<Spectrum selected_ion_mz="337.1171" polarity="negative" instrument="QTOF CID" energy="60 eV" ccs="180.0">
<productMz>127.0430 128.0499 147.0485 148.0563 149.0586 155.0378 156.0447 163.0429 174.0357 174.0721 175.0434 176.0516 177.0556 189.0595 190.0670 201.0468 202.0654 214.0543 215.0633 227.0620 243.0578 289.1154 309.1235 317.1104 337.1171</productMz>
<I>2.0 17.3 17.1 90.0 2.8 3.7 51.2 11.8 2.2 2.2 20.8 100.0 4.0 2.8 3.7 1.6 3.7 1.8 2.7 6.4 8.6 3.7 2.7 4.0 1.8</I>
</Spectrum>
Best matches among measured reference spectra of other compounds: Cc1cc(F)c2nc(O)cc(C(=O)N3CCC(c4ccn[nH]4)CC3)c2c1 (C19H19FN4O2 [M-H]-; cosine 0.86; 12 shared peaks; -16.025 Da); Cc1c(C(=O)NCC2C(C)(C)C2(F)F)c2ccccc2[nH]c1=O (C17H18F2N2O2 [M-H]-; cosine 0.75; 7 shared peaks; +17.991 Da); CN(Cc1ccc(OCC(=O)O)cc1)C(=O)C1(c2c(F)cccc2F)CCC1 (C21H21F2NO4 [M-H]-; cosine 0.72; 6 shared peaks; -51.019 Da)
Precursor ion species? [M-H]-
Q: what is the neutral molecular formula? C17H17F3N2O2
Please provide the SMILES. C1CN(C(=O)c2cc(O)nc3c(F)cc(C)cc23)CCC1C(F)F
What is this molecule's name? 4-[4-(difluoromethyl)piperidine-1-carbonyl]-8-fluoro-6-methylquinolin-2-ol
